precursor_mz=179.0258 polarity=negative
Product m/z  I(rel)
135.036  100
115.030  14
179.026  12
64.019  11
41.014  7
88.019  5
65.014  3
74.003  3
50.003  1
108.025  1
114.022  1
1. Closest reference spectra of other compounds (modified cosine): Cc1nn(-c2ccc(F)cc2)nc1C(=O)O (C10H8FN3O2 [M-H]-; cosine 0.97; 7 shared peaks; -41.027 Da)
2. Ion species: [M-H]-
3. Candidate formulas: C8H5FN2O2 (-2.4 ppm), C11H4N2O (+4.0 ppm)
4. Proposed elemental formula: C8H5FN2O2
5. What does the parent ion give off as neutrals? CO2 (carbon dioxide) to 135.036
6. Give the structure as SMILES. O=C(O)c1cc(F)cc2[nH]cnc12
7. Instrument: Orbitrap ID-X, MSn scans merged into one pseudo-MS2
8. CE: merged NCE 20/30/40/60
